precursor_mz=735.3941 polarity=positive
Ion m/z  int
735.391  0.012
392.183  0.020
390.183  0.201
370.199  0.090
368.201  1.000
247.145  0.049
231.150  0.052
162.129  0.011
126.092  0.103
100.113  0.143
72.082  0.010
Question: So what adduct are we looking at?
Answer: [2M+H]+
Question: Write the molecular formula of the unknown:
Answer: C18H29N3O3S
Question: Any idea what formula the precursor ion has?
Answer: C36H59N6O6S2+
Question: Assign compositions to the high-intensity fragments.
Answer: 231.150 C14H19N2O+; 126.092 C7H12NO+; 100.113 C6H14N+
Question: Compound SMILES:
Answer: CCN(CC)S(=O)(=O)c1ccc(CNC(=O)N2CCC(C)CC2)cc1
Question: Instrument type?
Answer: Bruker timsTOF Pro 2
Question: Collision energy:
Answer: stepped 20/40/60 eV
Question: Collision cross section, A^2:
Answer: 269.3
